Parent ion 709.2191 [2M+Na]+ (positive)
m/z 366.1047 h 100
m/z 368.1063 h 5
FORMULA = C18H18FN3OS
PRECURSOR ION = C36H36F2N6NaO2S2+
SMILES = CCn1c(CNC(=O)CSc2ccc(F)cc2)nc2ccccc21
INSTRUMENT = Bruker timsTOF Pro 2
COLLISION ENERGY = 20/40/60 eV combined
CCS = 249.2
